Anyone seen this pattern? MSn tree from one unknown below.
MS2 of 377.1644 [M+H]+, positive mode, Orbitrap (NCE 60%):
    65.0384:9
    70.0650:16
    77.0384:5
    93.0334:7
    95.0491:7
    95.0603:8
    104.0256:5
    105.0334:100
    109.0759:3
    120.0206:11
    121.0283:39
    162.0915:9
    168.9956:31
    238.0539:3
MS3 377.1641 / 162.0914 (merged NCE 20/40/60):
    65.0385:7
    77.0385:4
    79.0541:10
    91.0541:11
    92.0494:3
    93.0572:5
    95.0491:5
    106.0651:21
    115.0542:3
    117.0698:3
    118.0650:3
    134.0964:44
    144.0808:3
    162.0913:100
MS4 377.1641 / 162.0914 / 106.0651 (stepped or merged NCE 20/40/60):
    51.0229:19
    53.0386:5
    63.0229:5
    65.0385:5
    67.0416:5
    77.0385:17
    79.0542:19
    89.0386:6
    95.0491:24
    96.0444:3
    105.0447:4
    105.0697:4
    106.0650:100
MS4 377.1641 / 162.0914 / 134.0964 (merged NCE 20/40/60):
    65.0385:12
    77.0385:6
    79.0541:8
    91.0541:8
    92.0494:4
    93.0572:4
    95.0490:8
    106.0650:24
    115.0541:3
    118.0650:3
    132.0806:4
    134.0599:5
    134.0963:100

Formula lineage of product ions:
C18H25N4O3S+, minus C8H13N3O2S gives C10H12NO+, minus C3H4O gives C7H8N+
C18H25N4O3S+, minus C8H13N3O2S gives C10H12NO+, minus CO gives C9H12N+
- Neutral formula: C18H24N4O3S
- Write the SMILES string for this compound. c1nn(C)cc1CCCNC(=O)c1cccc(S(=O)(=O)N2CCCC2)c1
